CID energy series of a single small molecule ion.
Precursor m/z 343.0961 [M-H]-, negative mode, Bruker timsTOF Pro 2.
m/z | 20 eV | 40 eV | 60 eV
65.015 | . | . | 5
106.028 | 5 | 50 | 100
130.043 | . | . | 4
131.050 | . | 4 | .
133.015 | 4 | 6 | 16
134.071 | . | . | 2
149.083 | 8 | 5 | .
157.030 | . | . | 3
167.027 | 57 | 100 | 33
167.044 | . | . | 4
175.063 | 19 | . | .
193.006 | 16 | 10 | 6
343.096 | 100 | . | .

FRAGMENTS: 193.006 C10H6ClO2-, 175.063 C8H7N4O-, 167.027 C9H8ClO-, 133.015 C5HN4O-
FORMULA: C17H17ClN4O2
SMILES: c1c(Cl)ccc2c1C(C(=O)Nc1nn(C(C)C)cc1C#N)CCO2
